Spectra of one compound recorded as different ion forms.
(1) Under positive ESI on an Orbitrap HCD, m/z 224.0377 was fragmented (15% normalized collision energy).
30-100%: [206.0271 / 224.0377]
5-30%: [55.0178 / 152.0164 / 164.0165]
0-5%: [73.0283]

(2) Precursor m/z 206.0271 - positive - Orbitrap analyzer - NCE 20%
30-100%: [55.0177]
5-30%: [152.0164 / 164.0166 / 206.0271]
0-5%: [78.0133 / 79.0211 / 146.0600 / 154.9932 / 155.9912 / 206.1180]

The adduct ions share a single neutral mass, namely 223.0304 from 224.0377 as [M+H]+, 223.0304 from 206.0271 as [M+H-H2O]+.
1. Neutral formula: C10H9NO3S
2. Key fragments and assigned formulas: from the [M+H-H2O]+ precursor, 164.0166 C8H6NOS+; 152.0164 C7H6NOS+; 55.0177 C3H3O+
3. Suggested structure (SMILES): O=C(O)CCn1sc2ccccc2c1=O
